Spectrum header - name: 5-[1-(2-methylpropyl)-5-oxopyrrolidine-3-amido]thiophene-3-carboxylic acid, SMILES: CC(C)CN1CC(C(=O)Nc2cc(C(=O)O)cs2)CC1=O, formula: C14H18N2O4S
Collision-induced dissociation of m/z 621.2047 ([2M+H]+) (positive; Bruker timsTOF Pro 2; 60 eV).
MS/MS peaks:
84.044: 8% <C4H6NO+>, 86.097: 100% <C5H12N+>, 126.001: 18% <C5H4NOS+>, 140.107: 5% <C8H14NO+>, 144.012: 7% <C5H6NO2S+>, 188.110: 3%, 208.007: 22% <C9H6NO3S+>, 237.031: 7%, 293.095: 16% <C14H17N2O3S+>, 311.105: 12% <C14H19N2O4S+>
Ion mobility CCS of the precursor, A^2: 242.2
